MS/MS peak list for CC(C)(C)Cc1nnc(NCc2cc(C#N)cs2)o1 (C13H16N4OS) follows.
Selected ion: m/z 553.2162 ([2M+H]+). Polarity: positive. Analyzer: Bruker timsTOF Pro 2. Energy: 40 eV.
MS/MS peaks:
m/z, intensità, assegnazione
277.1119, 100.0, C13H17N4OS+
140.0853, 2.2, 
122.0061, 23.7, C6H4NS+
